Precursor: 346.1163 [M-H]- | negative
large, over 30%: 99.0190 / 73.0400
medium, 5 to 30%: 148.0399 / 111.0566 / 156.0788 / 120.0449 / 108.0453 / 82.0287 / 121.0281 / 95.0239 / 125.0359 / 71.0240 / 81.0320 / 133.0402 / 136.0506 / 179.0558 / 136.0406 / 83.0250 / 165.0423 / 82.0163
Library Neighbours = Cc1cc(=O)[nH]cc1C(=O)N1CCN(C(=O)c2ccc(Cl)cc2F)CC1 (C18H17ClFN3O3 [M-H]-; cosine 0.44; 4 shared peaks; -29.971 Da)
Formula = C15H17N5O5
Fragments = 156.0788 C6H10N3O2-; 148.0399 C8H6NO2-; 120.0449 C7H6NO-; 111.0566 C5H7N2O-; 108.0453 C6H6NO-; 99.0190 C3H3N2O2-; 82.0287 C4H4NO-; 73.0400 C2H5N2O-
Rdbe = 10
Smiles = Cc1occc1-c1cc(NC(=O)N2CCN(CC(N)=O)C(=O)C2)no1
Instrument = Bruker timsTOF Pro 2
Collision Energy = 60 eV
Ccs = 184.0
